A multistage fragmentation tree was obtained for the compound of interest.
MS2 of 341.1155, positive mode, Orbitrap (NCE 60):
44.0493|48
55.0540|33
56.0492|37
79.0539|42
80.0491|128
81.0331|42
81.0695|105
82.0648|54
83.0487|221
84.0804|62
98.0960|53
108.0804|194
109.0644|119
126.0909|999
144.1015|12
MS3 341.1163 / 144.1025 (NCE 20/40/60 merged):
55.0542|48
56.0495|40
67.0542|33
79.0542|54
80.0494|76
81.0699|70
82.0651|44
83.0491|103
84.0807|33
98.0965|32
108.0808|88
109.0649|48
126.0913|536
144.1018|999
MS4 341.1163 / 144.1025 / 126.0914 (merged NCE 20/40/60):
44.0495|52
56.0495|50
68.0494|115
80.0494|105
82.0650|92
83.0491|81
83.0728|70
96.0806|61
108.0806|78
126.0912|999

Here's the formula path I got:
C15H21N2O5S+, minus C8H7NO3S gives C7H14NO2+, minus H2O gives C7H12NO+
{"adduct": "[M+H]+", "formula": "C15H20N2O5S", "smiles": "CS(=O)(=O)c1ccc(NC(=O)N2CCCC(CC(=O)O)C2)cc1"}
